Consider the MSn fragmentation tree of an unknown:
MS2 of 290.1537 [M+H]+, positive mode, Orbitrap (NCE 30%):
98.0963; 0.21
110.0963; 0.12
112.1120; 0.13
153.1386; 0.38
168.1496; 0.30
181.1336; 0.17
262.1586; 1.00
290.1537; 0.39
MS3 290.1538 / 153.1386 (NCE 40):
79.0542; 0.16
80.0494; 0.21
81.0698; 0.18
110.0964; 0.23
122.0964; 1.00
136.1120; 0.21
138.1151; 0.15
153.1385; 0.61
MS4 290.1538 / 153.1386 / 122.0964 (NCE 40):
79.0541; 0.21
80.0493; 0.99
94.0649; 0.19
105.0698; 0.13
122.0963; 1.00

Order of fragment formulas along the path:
C12H24N3O3S+, minus C3H7NO3S gives C9H17N2+, minus CH5N gives C8H12N+
Question: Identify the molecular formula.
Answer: C12H23N3O3S
Question: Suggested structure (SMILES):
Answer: CCS(=O)(=O)NCCN1CC(=O)NC2CCCCC21
